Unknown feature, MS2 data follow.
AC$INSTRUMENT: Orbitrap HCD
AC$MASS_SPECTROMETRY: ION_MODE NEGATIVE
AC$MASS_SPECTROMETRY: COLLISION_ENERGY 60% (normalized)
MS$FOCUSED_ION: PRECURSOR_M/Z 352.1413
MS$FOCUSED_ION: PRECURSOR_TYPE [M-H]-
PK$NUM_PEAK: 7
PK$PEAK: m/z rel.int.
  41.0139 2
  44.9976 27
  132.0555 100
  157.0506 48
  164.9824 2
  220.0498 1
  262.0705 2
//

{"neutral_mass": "353.1488", "precursor_ion": "C18H18N5O3-", "formula": "C18H19N5O3", "rdbe": "12", "groups": "methoxy; guanidine; benzene ring; imidazole", "smiles": "COc1cc(OC)c(C2N=C(N)Nc3nc4ccccc4n32)cc1OC"}
